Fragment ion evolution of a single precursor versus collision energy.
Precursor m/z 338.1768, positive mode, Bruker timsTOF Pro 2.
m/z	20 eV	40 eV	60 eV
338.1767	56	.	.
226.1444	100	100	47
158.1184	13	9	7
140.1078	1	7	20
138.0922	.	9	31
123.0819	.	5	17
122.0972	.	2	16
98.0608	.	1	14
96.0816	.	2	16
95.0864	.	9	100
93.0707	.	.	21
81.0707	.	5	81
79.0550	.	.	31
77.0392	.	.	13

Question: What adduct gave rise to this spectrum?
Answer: [M+H]+
Question: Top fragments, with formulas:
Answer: 158.1184 C8H16NO2+; 140.1078 C8H14NO+; 98.0608 C5H8NO+; 96.0816 C6H10N+; 95.0864 C7H11+; 81.0707 C6H9+
Question: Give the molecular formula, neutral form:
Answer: C18H24FNO4
Question: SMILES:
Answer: O=C(CCCOc1ccc(F)cc1)N1CCC(CCC(=O)O)CC1
